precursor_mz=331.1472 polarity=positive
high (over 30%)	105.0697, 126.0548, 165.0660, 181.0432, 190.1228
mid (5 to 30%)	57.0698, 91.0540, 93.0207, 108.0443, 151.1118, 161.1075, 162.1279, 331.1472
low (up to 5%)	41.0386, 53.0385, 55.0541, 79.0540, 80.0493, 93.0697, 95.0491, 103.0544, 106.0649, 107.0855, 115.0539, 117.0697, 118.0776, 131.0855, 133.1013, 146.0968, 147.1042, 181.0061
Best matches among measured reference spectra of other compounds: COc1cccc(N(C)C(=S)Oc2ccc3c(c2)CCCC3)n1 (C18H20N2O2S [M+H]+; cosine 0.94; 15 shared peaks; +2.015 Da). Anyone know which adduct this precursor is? [M+H]+. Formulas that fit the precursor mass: C18H22N2O2S (-0.8 ppm), C15H26ClF3S (+1.0 ppm), C13H23ClN6S (+1.8 ppm), C14H25ClF2O4 (-3.1 ppm); 27 CHNOPSFCl formulas within 5 ppm. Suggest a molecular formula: C18H22N2O2S. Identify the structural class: Benzenoids > Benzene and substituted derivatives > Phenylpropanes. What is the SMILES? COc1cccc(N(C)C(=S)Oc2cccc(C(C)(C)C)c2)n1. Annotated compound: Pyributicarb. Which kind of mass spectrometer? Orbitrap ID-X. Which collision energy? NCE 20/30/60 merged.
